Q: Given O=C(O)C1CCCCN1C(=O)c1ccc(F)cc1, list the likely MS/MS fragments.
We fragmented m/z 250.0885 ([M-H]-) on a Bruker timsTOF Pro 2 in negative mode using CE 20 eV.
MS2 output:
MZ:204.0830, rel_int:100 | MZ:250.0892, rel_int:74 | MZ:206.0990, rel_int:57 | MZ:110.0612, rel_int:22 | MZ:95.0303, rel_int:17 | MZ:176.0881, rel_int:2 | MZ:202.0670, rel_int:2
CCS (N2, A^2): 157.0
